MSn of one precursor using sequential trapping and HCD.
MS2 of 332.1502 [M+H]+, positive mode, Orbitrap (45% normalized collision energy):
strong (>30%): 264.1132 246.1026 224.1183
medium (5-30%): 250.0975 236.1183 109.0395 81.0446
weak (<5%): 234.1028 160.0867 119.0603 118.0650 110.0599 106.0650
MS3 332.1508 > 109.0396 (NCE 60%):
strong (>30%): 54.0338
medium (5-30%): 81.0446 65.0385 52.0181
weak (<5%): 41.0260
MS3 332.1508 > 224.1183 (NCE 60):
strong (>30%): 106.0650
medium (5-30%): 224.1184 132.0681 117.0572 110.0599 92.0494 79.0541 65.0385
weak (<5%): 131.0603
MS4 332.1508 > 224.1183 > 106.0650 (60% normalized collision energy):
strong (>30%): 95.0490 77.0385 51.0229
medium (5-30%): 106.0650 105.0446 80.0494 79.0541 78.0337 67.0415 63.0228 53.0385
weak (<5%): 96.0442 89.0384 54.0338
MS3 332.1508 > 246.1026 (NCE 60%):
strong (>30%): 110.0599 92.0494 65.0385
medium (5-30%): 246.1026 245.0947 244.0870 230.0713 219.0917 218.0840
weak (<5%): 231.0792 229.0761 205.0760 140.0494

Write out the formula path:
C19H18N5O+ -(C14H13N3)-> C5H5N2O+
C19H18N5O+ -(C5H4N2O)-> C14H14N3+ -(C7H6N2)-> C7H8N+
C19H18N5O+ -(C3H6N2O)-> C16H12N3+
Chemical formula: C19H17N5O. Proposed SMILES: Cc1cccn2cc(-c3ccccc3NC(=O)Cn3cccn3)nc12.
